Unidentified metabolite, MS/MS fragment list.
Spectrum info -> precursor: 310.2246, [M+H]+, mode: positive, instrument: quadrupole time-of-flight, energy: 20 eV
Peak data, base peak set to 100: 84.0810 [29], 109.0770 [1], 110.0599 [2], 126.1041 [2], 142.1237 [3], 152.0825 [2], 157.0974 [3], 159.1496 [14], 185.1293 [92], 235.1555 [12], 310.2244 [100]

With [M+H]+ as the ion type, we get M = 310.2246 - 1.0073 = 309.2173.
Within 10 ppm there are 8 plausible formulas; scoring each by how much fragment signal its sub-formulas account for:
C12H28FN5O3 -1.0 ppm, 32%
C13H32N3O3P -2.6 ppm, 38%
C15H27N5O2 +2.7 ppm, 100%
C10H28ClN9 +5.5 ppm, 36%
C12H31N5O2S -8.2 ppm, 30%
Going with C15H27N5O2 here - most fragments fit it, +2.7 ppm off, RDBE 5.
Assigned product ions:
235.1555 C12H19N4O+, loss of C3H9NO
185.1293 C9H17N2O2+, loss of C6H11N3
159.1496 C8H19N2O+, loss of C7H9N3O
142.1237 C8H16NO+, loss of C7H12N4O
84.0810 C5H10N+, loss of C10H18N4O2
Bond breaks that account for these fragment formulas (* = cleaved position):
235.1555 *C1CCN(C(=O)NCCc2cnn(C)c2)C1C
185.1293 *C(=O)N1CCC(N(C)CCO)C1C
159.1496 *N1CCC(N(C)CCO)C1C
142.1237 *CCC(C(*)C)N(C)CCO
So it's C1CN(C(=O)NCCc2cnn(C)c2)C(C)C1N(C)CCO, which fits C15H27N5O2.
